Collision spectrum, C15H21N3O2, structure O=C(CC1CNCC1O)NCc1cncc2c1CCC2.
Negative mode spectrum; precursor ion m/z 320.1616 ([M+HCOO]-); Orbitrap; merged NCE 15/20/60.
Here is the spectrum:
ABUNDANT (> 30 %): m/z 44.9978	274.1561 [C15H20N3O2-]
LESS ABUNDANT (5–30 %): m/z 41.9981 [CNO-]	143.0822 [C6H11N2O2-]
LOW ABUNDANCE (≤ 5 %): m/z 125.0714 [C6H9N2O-]
